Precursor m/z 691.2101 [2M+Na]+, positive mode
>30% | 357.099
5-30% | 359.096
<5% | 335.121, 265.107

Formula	C15H18N4O3S
Instrument	Bruker timsTOF Pro 2
Collision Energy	40 eV
Ccs	261.0
